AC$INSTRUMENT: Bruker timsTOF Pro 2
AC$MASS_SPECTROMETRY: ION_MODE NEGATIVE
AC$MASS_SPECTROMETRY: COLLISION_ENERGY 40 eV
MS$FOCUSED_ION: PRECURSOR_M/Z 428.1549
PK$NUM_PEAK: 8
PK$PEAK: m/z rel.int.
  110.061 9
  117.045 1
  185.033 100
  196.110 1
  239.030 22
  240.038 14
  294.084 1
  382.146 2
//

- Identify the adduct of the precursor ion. [M+HCOO]-
- Mass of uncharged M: 383.1569
- Formula, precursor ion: C18H21F3N5O4-
- Predicted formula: C17H20F3N5O2
- Give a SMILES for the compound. NCCNC(=O)C1CCCN(C(=O)c2c(C(F)(F)F)nc3ccccn23)C1
